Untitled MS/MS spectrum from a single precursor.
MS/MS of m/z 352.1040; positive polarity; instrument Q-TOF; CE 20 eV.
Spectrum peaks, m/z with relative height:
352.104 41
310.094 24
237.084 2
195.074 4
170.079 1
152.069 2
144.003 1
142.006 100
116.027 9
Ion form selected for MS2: [M+H]+
What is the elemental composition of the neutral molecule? C14H17ClF3N3O2
Connectivity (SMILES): Cn1cc(Cl)cc1C(=O)NC1CCC(C(F)(F)F)N(C(C)=O)C1
Common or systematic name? N-[1-acetyl-6-(trifluoromethyl)piperidin-3-yl]-4-chloro-1-methyl-1H-pyrrole-2-carboxamide
